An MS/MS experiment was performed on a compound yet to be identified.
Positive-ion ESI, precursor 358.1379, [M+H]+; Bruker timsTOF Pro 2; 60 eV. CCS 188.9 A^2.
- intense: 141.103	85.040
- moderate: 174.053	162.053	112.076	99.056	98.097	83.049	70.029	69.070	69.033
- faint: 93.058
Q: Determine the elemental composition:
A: C16H18F3N3O3
Q: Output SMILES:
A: CC(C)CC1NC(=O)N(CC(=O)Nc2ccc(C(F)(F)F)cc2)C1=O
Q: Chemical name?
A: 2-[4-(2-methylpropyl)-2,5-dioxoimidazolidin-1-yl]-N-[4-(trifluoromethyl)phenyl]acetamide
